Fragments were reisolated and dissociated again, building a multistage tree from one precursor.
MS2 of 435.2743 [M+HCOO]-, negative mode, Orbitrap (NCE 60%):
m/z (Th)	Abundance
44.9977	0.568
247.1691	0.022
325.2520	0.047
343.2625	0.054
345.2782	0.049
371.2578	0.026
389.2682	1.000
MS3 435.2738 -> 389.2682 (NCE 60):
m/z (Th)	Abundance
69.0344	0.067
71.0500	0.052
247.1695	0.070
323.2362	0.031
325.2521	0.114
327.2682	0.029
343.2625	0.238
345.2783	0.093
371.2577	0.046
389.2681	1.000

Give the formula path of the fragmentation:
C25H39O6- -(CH2O2)-> C24H37O4-
1. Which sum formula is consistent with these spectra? C24H38O4
2. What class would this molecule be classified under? Bile acids, alcohols and derivatives
3. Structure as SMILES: CC(CCC(=O)O)C1CCC2C3CCC4CC(O)CCC4(C)C3CC(=O)C12C
4. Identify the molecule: 12-Ketolithocholic acid
